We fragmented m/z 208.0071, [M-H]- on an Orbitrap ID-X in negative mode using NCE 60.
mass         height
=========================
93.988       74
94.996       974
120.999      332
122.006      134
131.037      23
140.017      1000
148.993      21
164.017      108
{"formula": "C9H7NO3S", "smiles": "O=C1CSc2ccc(C(=O)O)cc2N1"}
